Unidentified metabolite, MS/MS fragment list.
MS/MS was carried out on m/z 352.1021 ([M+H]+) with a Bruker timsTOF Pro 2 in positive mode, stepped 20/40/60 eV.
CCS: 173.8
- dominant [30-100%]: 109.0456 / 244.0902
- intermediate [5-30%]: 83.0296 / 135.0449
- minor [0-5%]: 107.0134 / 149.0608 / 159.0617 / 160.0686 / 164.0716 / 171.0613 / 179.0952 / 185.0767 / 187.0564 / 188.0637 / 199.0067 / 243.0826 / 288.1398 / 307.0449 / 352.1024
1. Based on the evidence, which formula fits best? C17H18FNO4S
2. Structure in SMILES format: CCN(Cc1cccc(F)c1)S(=O)(=O)c1ccc2c(c1)OCCO2
